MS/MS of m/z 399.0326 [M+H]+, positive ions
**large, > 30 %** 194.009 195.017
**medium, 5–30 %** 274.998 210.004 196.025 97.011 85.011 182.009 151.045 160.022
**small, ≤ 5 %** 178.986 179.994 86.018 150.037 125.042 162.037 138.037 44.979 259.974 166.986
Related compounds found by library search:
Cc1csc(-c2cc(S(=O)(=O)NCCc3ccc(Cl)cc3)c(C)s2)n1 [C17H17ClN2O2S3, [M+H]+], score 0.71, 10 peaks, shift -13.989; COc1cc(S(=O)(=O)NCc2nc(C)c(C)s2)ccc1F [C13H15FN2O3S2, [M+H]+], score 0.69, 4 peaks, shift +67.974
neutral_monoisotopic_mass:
398.0251
What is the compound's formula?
C16H18N2O2S4
Annotate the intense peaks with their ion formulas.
274.998 C9H11N2O2S3+; 196.025 C9H10NS2+; 195.017 C9H9NS2+; 194.009 C9H8NS2+; 182.009 C8H8NS2+; 178.986 C8H5NS2+; 97.011 C5H5S+; 85.011 C4H5S+
How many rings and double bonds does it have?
9
Record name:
5-(4-ETHYL-1,3-THIAZOL-2-YL)-N-[1-(THIOPHEN-2-YL)PROPYL]THIOPHENE-2-SULFONAMIDE
Molecular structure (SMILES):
CCc1csc(-c2ccc(S(=O)(=O)NC(CC)c3cccs3)s2)n1
Which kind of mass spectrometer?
Orbitrap ID-X
Energy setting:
NCE 60
